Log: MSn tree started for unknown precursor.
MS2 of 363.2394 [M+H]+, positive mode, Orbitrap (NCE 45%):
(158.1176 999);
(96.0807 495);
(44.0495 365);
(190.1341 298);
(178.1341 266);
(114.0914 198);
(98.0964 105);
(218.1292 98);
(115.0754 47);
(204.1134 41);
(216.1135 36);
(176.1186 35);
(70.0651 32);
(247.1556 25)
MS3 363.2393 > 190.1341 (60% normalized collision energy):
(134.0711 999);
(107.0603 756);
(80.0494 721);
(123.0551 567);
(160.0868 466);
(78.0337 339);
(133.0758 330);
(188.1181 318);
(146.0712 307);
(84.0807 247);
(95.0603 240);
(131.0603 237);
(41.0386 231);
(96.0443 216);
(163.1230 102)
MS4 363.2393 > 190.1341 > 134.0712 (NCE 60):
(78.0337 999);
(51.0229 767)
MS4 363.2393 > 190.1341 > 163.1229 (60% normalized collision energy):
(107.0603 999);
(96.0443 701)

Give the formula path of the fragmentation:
C19H31N4O3+ -(C8H15NO3)-> C11H16N3+ -(C4H8)-> C7H8N3+
C19H31N4O3+ -(C8H15NO3)-> C11H16N3+ -(CHN)-> C10H15N2+
{"formula": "C19H30N4O3", "smiles": "O=C(CN1CCC(OCCO)CC1)Nc1ccc(N2CCCCC2)nc1"}
